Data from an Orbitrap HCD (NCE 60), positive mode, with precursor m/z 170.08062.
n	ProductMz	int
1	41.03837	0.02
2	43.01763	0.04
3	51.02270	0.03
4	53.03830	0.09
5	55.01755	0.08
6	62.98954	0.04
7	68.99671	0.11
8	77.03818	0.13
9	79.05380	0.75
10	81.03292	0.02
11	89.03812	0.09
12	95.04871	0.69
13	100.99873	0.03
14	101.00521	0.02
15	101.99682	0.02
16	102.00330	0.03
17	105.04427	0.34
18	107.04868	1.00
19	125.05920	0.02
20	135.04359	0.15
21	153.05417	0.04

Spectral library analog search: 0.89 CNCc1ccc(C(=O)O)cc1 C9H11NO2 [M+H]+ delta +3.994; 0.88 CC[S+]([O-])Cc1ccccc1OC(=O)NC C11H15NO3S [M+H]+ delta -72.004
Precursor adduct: [M+H]+
Formulas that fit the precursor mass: C6H13F2NS (-2.0 ppm), C8H11NO3 (-3.3 ppm)
What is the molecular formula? C8H11NO3
Fragment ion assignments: 153.05417 C8H9O3+, 135.04359 C8H7O2+, 107.04868 C7H7O+, 95.04871 C6H7O+, 89.03812 C7H5+, 79.05380 C6H7+, 77.03818 C6H5+
NP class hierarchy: Alkaloids / Tyrosine alkaloids / Phenylethylamines
State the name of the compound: 5-Hydroxydopamine
Compound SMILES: NCCc1cc(O)c(O)c(O)c1
Where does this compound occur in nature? Vachellia rigidula
